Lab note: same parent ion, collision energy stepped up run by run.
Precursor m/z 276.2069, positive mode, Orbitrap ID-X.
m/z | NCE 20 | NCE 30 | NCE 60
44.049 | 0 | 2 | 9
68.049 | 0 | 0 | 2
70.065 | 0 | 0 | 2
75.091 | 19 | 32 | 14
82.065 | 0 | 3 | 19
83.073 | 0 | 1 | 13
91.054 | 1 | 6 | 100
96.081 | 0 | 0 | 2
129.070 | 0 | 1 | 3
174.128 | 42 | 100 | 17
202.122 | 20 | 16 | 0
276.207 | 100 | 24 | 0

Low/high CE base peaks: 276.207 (C16H26N3O+) / 91.054 (C7H7+).
- Ion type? [M+H]+
- Give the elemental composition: C16H25N3O
- Compound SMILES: CN(C)N(C)C(=O)C1(Cc2ccccc2)CCCNC1
